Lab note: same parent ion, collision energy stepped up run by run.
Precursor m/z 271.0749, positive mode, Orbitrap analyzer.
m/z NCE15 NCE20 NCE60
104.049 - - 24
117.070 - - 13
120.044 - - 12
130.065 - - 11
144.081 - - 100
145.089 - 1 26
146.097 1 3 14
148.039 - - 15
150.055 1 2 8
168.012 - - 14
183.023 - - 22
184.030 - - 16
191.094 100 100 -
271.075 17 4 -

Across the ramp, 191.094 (C11H13NO2+) is the base peak at the low end and 144.081 (C10H10N+) at the high end.
Precursor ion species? [M+H]+. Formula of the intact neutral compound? C11H14N2O4S. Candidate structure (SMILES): C=CCN(C)c1ccc(S(N)(=O)=O)cc1C(=O)O.
